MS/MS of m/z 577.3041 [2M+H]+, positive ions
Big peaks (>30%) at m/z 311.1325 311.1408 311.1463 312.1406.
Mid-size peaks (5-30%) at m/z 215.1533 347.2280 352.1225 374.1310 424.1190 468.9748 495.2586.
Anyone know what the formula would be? C16H20N2O3
Unsaturation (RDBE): 8
In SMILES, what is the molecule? COC(COc1cccc(-c2nnco2)c1)C1CCCC1
Instrument: Bruker timsTOF Pro 2
Which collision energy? 20 eV
Collision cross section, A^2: 224.5
